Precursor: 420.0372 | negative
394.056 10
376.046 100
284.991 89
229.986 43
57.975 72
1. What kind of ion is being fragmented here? [M-H]-
2. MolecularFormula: C22H15NO4S2
3. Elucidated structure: O=C(O)c1ccc(-c2ccc(C=C3SC(=S)N(Cc4ccccc4)C3=O)o2)cc1
4. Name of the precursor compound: Leukadherin-1
5. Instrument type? Orbitrap ID-X
6. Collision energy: NCE 30
